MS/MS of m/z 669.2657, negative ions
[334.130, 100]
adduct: [2M-H]-
formula: C17H21NO6
instrument: Bruker timsTOF Pro 2
collision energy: 20 eV
ccs: 249.5
